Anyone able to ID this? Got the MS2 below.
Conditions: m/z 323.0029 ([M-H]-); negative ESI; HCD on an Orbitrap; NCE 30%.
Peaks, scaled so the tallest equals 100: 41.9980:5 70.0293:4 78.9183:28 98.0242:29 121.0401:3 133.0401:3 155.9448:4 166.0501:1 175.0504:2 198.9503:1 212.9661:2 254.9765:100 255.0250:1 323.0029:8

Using [M-H]-, the arithmetic 323.0029 + 1.0073 gives 324.0102 Da for M.
The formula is C13H13BrN2O3 (-2.4 ppm, RDBE 8).
Assigned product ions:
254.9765 C9H8BrN2O2-, loss of C4H4O
155.9448 C5H3BrN-, loss of C8H9NO3
98.0242 C4H4NO2-, loss of C9H8BrNO
78.9183 Br-, loss of C13H12N2O3; bromide
70.0293 C3H4NO-, loss of C10H8BrNO2
41.9980 CNO-, loss of C12H12BrNO2; cyanate
Here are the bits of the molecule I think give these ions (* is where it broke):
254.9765 *C(C)(O)CNC(=O)c1cncc(Br)c1
155.9448 *c1cncc(Br)c1
98.0242 *C(=O)NCC(*)(C)O
70.0293 *NCC(*)(C)O
Conclusion: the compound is c1(C(C)(O)CNC(=O)c2cncc(Br)c2)ccco1, formula C13H13BrN2O3.
